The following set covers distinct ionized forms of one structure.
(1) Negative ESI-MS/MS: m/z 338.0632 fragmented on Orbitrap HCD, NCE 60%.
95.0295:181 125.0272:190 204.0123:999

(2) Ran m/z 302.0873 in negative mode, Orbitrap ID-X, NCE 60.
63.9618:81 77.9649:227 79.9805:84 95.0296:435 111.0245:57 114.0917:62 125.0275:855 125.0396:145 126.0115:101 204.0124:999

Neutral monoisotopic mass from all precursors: 303.0938 from 338.0632 as [M+Cl]-; 303.0946 from 302.0873 as [M-H]-.
So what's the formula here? C13H18FNO4S
Identify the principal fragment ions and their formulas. from the [M-H]- precursor, 95.0296 C6H4F-; 79.9805 H2NO2S-; 77.9649 NO2S-; 63.9618 O2S-
Any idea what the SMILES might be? COc1ccc(F)cc1S(=O)(=O)NCC1(O)CCCC1
